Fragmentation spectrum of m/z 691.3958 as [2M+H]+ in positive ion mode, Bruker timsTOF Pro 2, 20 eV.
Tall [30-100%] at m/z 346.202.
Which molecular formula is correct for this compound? C20H27NO4
What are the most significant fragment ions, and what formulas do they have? 346.202 C20H28NO4+
